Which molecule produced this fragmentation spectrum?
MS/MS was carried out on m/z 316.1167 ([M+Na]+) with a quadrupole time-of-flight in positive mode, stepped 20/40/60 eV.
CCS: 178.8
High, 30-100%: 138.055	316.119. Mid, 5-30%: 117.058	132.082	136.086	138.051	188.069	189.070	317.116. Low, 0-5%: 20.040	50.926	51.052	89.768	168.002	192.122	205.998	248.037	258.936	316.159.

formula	C15H19NO5
smiles	c1(C(CC(=O)O)NC(=O)C2CCCO2)ccc(OC)cc1
